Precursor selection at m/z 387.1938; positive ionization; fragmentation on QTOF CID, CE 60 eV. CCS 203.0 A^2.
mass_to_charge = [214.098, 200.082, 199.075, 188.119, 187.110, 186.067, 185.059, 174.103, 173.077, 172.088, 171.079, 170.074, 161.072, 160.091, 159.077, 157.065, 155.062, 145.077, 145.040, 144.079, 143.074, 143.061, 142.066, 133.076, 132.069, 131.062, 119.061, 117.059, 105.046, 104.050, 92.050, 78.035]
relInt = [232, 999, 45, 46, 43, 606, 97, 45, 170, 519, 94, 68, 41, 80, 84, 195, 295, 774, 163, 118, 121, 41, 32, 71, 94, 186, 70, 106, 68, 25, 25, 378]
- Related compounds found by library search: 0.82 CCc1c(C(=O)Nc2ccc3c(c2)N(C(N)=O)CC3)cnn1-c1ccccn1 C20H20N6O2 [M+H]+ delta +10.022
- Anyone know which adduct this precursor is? [M+H]+
- what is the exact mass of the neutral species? 386.1855
- Formula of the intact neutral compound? C22H22N6O
- What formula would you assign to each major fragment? 200.082 C11H10N3O+; 186.067 C10H8N3O+; 172.088 C10H10N3+; 145.077 C9H9N2+; 78.035 C5H4N+
- In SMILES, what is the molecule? CCc1c(C(=O)Nc2cccc(-c3nccn3CC)c2)cnn1-c1ccccn1
- What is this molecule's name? 5-ethyl-N-[3-(1-ethyl-1H-imidazol-2-yl)phenyl]-1-(pyridin-2-yl)-1H-pyrazole-4-carboxamide
